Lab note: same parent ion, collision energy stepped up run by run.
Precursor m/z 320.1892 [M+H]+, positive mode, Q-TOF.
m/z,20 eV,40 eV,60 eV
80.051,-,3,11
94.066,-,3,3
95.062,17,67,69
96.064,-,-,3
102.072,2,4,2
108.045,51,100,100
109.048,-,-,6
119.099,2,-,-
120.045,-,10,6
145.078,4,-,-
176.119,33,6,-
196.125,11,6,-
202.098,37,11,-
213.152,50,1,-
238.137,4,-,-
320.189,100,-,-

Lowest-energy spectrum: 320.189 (C16H23FN5O+) on top. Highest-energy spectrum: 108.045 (C6H6NO+) on top.
Which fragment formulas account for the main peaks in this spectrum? 213.152 C10H18FN4+; 202.098 C11H12N3O+; 196.125 C10H15FN3+; 108.045 C6H6NO+
Chemical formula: C16H22FN5O
Proposed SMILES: C1(CNC(=O)c2cc[nH]c2C)CC(F)CN1Cc1ccnn1C
